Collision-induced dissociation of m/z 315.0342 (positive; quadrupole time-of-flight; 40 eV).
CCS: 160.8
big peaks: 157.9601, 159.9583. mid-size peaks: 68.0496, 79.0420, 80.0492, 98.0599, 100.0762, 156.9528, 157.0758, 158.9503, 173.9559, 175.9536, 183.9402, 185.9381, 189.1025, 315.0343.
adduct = [M+H]+
formula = C12H15BrN2O3
smiles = O=C(c1ccncc1Br)N1CC(OC)CC1CO
